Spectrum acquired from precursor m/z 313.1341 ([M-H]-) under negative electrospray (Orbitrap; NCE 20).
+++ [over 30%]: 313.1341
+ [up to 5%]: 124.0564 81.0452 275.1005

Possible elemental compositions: C13H22N4O3S (+0.4 ppm), C11H24F2N4S2 (+1.1 ppm), C13H19F5N2O (-1.2 ppm), C11H24FN2O5P (+2.2 ppm), C12H26O7S (+4.6 ppm); 19 CHNOPSFCl formulas within 5 ppm
What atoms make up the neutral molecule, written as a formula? C13H22N4O3S
Which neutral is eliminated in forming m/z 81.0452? C9H16N2O3S
Which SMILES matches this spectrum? O=S(=O)(NCC1(N2CCOCC2)CCC1)c1cnn(C)c1
